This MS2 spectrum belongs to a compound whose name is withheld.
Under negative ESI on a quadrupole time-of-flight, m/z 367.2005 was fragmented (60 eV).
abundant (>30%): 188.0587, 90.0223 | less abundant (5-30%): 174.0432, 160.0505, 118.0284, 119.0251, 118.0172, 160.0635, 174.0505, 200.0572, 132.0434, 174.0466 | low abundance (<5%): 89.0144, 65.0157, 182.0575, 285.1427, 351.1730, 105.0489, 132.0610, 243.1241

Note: [M-H]- assumed; M = 367.2005 + 1.0073 = 368.2078 Da.
Taking C18H24N8O from the 45 candidates at 10 ppm (+1.3 ppm error, RDBE 11).
Peak-by-peak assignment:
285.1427 C14H17N6O-, loss of C4H6N2
200.0572 C9H6N5O-, loss of C9H17N3
188.0587 C8H6N5O-, loss of C10H17N3
174.0432 C7H4N5O-, loss of C11H19N3
160.0635 C7H6N5-, loss of C11H17N3O
90.0223 C5H2N2-, loss of C13H21N6O
89.0144 C5HN2-, loss of C13H22N6O
65.0157 C3HN2-, loss of C15H22N6O
Give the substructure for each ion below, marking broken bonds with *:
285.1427 *C1C(CN(C)C(=O)c2cnc3[nH]nnc3c2)CCCN1C
200.0572 *C(*)CN(C)C(=O)c1cnc2[nH]nnc2c1
188.0587 *CN(C)C(=O)c1cnc2[nH]nnc2c1
174.0432 *N(C)C(=O)c1cnc2[nH]nnc2c1
The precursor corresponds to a C18H24N8O species with structure CN(CC1CCCN(C)C1c1cnn(C)c1)C(=O)c1cnc2[nH]nnc2c1.
FYI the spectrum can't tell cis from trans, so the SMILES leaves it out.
